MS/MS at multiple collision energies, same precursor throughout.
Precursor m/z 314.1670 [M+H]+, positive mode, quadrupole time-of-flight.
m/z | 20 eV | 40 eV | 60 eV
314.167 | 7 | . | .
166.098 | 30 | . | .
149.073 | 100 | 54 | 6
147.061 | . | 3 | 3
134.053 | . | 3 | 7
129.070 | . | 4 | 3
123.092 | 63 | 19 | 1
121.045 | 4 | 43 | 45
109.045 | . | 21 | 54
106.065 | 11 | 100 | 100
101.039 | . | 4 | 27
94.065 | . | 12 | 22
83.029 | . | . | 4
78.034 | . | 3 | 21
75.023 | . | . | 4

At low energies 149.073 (C8H9N2O+) dominates the spectrum; 106.065 (C7H8N+) does so at high energies.
fragments	166.098 C8H12N3O+; 149.073 C8H9N2O+; 123.092 C7H11N2+; 121.045 C8H6F+; 109.045 C7H6F+; 106.065 C7H8N+; 101.039 C8H5+; 94.065 C6H8N+
formula	C18H20FN3O
smiles	n1ccccc1CCNC(=O)NC1(c2ccc(F)cc2)CCC1
